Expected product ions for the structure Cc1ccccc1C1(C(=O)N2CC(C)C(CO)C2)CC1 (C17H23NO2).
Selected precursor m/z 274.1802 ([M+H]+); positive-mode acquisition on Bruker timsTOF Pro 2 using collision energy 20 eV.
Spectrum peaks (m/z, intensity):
131.0862 | 456
142.0872 | 94
159.0810 | 86
246.1861 | 310
274.1806 | 1000
